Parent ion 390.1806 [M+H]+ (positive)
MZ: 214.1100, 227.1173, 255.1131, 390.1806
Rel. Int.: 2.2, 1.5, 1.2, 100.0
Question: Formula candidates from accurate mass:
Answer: C23H23N3O3 (-1.6 ppm), C18H32ClN3S2 (+1.8 ppm), C16H34ClFNO2PS (+3.3 ppm), C14H32ClN3O5S (-4.6 ppm), C21H22F3N3O (+4.7 ppm); 46 CHNOPSFCl formulas within 5 ppm
Question: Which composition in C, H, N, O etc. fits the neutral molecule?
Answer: C23H23N3O3
Question: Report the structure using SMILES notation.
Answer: CC(=O)c1ccc(NC(=O)COc2cccc3ccc(N4CCCC4)nc23)cc1
Question: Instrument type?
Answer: Orbitrap ID-X
Question: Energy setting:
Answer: 20% (normalized)
